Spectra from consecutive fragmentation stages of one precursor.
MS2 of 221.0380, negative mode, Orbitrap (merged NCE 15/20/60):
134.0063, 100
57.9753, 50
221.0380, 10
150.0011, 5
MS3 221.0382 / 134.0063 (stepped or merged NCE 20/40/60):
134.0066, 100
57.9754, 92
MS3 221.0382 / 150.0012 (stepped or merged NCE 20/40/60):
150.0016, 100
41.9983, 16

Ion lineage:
C10H9N2O2S-, minus C3H5NO2 gives C7H4NS-
Adduct	[M-H]-
Formula	C10H10N2O2S
Smiles	CN(CC(=O)O)c1nc2ccccc2s1
